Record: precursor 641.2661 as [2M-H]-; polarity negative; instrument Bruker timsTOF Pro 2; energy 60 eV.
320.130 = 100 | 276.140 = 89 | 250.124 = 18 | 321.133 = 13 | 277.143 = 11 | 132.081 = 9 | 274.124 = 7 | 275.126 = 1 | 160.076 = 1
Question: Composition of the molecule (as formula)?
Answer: C20H19NO3
Question: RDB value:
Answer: 12
Question: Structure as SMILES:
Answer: O=C(Nc1ccc(C2CC2C(=O)O)cc1)c1ccc2c(c1)CCC2
Question: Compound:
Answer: rac-(1R,2R)-2-[4-(2,3-dihydro-1H-indene-5-amido)phenyl]cyclopropane-1-carboxylic acid
